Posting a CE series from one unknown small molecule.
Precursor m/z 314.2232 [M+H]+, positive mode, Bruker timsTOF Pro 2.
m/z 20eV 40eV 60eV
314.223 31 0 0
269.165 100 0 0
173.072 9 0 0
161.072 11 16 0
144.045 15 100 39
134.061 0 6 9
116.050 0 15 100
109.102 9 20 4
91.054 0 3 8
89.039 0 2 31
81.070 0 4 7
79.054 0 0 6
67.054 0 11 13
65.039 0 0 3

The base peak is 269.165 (C17H21N2O+) when the collision energy is low and 116.050 (C8H6N+) when it is high.
- Which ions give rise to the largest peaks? 269.165 C17H21N2O+, 161.072 C9H9N2O+, 144.045 C9H6NO+, 116.050 C8H6N+, 109.102 C8H13+, 89.039 C7H5+, 67.054 C5H7+
- Which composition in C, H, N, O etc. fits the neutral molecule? C19H27N3O
- Enter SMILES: CN(C)C1(CNC(=O)c2cccc(CC#N)c2)CCCCCC1
